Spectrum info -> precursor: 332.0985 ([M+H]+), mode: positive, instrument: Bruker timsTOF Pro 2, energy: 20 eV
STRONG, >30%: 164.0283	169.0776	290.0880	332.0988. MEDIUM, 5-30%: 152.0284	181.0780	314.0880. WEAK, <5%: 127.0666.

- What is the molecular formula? C15H14FN5OS
- Which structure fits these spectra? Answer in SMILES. CC(=O)Nc1ccc(F)c(NCc2nc(-c3cccs3)n[nH]2)c1
